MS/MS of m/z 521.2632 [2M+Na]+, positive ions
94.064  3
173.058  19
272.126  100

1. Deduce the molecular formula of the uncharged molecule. C14H19NO3
2. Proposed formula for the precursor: C28H38N2NaO6+
3. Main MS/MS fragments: 272.126 C14H19NNaO3+
4. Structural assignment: CCc1ccc(C(=O)N(C)C(CC)C(=O)O)cc1
5. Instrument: Bruker timsTOF Pro 2
6. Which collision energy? stepped 20/40/60 eV
7. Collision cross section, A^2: 231.7
